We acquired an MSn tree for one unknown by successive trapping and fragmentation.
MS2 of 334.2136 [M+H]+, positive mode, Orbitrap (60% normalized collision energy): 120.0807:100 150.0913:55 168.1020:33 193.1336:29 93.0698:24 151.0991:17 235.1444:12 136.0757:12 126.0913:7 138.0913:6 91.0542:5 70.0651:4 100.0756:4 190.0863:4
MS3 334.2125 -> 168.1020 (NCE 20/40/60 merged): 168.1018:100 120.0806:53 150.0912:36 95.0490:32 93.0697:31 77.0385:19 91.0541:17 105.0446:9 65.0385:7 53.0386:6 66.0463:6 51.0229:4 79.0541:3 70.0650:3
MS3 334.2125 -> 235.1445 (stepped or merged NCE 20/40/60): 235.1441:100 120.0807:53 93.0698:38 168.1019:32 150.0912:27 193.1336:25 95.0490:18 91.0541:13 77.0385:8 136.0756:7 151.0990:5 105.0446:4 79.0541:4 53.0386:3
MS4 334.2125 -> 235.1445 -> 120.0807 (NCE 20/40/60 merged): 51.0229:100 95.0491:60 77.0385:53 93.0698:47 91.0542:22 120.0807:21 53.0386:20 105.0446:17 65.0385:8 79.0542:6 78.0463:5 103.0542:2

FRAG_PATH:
C18H28N3O3+ -(C9H14N2O)-> C9H14NO2+
C18H28N3O3+ -(C5H9NO)-> C13H19N2O2+ -(C5H9NO2)-> C8H10N+
Q: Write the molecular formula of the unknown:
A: C18H27N3O3
Q: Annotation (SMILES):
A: COc1c(C)cnc(CN2CCOC(C(=O)N3CCCC3)C2)c1C
